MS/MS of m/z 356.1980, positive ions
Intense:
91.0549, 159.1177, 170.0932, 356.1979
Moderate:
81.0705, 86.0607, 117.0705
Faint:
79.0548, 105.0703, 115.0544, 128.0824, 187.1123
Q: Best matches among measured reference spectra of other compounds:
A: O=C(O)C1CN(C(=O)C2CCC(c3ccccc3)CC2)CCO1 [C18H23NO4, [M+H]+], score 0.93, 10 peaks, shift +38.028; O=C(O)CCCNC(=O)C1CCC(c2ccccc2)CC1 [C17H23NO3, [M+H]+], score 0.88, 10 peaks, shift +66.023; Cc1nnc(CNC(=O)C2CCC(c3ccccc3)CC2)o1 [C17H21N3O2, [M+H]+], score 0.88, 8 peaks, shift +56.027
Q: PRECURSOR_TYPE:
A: [M+H]+
Q: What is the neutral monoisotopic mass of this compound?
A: 355.1896
Q: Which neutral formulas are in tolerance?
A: C20H25N3O3 (+3.2 ppm), C18H27F2N3S (+3.8 ppm), C17H29N3O3S (-6.3 ppm); 42 CHNOPSFCl formulas within 10 ppm
Q: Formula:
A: C20H25N3O3
Q: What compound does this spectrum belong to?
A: 2-(5-methyl-1,2,4-oxadiazol-3-yl)-4-(4-phenylcyclohexanecarbonyl)morpholine
Q: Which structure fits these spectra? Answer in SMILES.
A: Cc1nc(C2CN(C(=O)C3CCC(c4ccccc4)CC3)CCO2)no1
Q: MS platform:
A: Bruker timsTOF Pro 2
Q: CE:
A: 20/40/60 eV combined
Q: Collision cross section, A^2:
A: 190.3
